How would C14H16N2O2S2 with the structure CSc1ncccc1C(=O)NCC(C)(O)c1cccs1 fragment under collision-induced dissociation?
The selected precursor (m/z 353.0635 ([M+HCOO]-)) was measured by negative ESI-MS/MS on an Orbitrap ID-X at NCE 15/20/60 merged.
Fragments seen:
```
44.998 17
46.996 8 (CH3S-)
70.029 6 (C3H4NO-)
82.995 22 (C4H3S-)
98.024 8 (C4H4NO2-)
124.022 8 (C6H6NS-)
133.040 26 (C7H5N2O-)
150.001 3 (C7H4NOS-)
175.050 10 (C9H7N2O2-)
223.054 66 (C10H11N2O2S-)
307.057 100 (C14H15N2O2S2-)
```
